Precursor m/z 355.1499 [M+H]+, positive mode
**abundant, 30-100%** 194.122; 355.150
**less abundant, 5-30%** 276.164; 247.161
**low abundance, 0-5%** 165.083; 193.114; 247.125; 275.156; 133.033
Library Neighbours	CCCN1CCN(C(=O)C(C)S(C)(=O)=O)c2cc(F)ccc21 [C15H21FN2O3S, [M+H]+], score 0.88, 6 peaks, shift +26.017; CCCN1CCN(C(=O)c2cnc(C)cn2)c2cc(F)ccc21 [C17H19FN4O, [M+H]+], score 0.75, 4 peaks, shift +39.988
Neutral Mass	354.1413
Formula	C17H23FN2O3S
Smiles	CCCN1CCN(C(=O)C2(S(C)(=O)=O)CCC2)c2cc(F)ccc21
Instrument	Bruker timsTOF Pro 2
Collision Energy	20 eV
Ccs	176.1
